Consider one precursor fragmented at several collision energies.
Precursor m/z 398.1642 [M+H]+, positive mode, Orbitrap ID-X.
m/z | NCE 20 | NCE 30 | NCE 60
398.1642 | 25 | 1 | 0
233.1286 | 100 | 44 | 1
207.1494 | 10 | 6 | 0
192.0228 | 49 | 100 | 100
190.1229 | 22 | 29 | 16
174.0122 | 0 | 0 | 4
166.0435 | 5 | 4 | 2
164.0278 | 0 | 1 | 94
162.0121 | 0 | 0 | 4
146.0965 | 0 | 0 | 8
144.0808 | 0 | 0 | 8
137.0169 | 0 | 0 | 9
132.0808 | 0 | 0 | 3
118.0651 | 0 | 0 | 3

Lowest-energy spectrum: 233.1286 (C13H17N2O2+) on top. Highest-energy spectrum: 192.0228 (C8H6N3OS+) on top.
FRAGMENTS: 233.1286 C13H17N2O2+; 192.0228 C8H6N3OS+; 190.1229 C12H16NO+; 164.0278 C7H6N3S+
FORMULA: C20H23N5O2S
SMILES: c1ccc(N2CCOCC2)c(CCNC(=O)c2sc3nccnc3c2NC)c1
